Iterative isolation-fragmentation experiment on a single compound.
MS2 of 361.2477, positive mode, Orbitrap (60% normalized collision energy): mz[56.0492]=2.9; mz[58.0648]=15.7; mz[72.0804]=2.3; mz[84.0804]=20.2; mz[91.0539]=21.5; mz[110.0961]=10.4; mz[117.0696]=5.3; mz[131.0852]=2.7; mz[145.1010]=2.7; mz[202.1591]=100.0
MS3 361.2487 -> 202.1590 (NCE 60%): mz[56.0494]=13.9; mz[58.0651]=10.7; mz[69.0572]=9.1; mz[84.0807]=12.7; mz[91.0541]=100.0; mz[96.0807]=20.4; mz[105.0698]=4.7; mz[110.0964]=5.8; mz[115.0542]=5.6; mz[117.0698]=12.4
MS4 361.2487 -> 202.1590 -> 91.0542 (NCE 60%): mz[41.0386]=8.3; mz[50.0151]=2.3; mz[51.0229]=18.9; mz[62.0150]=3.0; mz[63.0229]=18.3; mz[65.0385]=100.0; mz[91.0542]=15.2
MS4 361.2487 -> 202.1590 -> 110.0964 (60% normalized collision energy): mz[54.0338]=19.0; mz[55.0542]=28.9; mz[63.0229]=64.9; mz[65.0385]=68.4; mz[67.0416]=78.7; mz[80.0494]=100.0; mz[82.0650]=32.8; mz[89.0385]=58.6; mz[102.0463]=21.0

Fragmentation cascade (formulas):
C21H33N2O3+ -(C7H13NO3)-> C14H20N+ -(C7H13N)-> C7H7+
C21H33N2O3+ -(C7H13NO3)-> C14H20N+ -(C7H8)-> C7H12N+
Name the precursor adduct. [M+H]+
State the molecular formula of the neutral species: C21H32N2O3
Identify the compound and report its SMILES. CCC(C)C(NC(=O)C(C)N1CCC(Cc2ccccc2)CC1)C(=O)O
